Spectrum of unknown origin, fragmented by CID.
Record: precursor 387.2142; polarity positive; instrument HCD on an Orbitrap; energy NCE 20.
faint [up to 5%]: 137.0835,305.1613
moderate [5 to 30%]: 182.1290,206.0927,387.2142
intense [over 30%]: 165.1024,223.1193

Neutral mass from [M+H]+: 387.2142 - 1.0073 = 386.2069 Da.
5 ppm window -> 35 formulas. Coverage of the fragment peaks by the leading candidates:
C19H26N6O3 +0.7 ppm, 100%
C16H27FN6O4 -2.2 ppm, 98%
C14H27ClN10O +3.0 ppm, 100%
C13H27N10O2P +3.4 ppm, 100%
C17H31N4O4P -3.5 ppm, 98%
Rather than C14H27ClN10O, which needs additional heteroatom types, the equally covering C19H26N6O3 is selected (+0.7 ppm, RDBE 10).
The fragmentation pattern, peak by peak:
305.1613 C15H21N4O3+, loss of C4H6N2
223.1193 C10H15N4O2+, loss of C9H12N2O
206.0927 C10H12N3O2+, loss of C9H15N3O
182.1290 C9H16N3O+, loss of C10H11N3O2
165.1024 C9H13N2O+, loss of C10H14N4O2
Cleaved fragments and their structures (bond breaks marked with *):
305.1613 *C1OCCCC1NC(=O)Nc1ccc(N2CCOCC2)nc1
223.1193 *NC(=O)NC1CCCOC1c1cnn(C)c1
206.0927 *C(=O)Nc1ccc(N2CCOCC2)nc1
182.1290 *NC1CCCOC1c1cnn(C)c1
ID: Cn1cc(C2OCCCC2NC(=O)Nc2ccc(N3CCOCC3)nc2)cn1  FORMULA: C19H26N6O3
Be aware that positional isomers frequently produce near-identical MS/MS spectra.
